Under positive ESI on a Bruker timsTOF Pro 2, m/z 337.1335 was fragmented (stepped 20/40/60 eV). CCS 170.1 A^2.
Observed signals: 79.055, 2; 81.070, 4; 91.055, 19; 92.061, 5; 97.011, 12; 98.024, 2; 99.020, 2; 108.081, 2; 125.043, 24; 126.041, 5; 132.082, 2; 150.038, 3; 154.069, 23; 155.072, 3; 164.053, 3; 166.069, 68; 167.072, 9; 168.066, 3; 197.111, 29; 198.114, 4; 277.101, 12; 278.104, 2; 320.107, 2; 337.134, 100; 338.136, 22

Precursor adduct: [M+H]+
Product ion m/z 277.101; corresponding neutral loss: CH4N2O
Anyone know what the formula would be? C15H20N4O3S
double_bond_equivalents: 8
Please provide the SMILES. Cc1nc2c(s1)CCCC2CN(C)C(=O)CC1NC(=O)NC1=O
